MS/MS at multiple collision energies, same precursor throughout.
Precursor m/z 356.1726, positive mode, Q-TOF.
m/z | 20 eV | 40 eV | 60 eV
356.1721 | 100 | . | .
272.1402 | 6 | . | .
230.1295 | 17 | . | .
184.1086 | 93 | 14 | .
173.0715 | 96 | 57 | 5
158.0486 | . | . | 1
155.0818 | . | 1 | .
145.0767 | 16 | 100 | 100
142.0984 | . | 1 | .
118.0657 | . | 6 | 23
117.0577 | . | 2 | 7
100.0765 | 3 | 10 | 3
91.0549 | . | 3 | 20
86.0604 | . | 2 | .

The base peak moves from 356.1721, C18H22N5O3+, at the lowest energy to 145.0767, C9H9N2+, at the highest.
Adduct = [M+H]+
Formula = C18H21N5O3
Name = 2-(1-methyl-1H-indazol-3-yl)-1-[(2R,6R)-2-methyl-6-(5-methyl-1,3,4-oxadiazol-2-yl)morpholin-4-yl]ethan-1-one
Smiles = Cc1nnc(C2CN(C(=O)Cc3nn(C)c4ccccc34)CC(C)O2)o1
